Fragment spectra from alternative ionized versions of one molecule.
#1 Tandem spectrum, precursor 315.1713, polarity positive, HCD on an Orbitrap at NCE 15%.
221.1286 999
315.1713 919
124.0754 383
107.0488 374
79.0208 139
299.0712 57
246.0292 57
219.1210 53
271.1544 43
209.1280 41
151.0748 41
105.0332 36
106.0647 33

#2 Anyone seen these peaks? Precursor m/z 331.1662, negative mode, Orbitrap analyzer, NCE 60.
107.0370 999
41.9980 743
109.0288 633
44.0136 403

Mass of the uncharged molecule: 332.1746 from 315.1713 as [M+H-H2O]+; 332.1735 from 331.1662 as [M-H]-.
Formula: C18H24N2O4
Fragments: from the [M-H]- precursor, 107.0370 C6H5NO-; 44.0136 CH2NO-; 41.9980 CNO-
Smiles: CCCCOc1ccc(NC(=O)NCCC(O)c2ccoc2)cc1
